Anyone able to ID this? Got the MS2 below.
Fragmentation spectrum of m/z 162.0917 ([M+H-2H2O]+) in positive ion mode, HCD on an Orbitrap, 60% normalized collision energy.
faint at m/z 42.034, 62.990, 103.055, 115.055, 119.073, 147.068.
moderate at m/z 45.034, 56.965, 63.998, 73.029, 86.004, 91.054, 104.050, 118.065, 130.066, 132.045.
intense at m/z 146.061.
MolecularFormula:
C10H15NO3
Output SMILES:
O=C(O)C1CC(=O)N(C2CCCC2)C1
Name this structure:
1-cyclopentyl-5-oxopyrrolidine-3-carboxylic acid
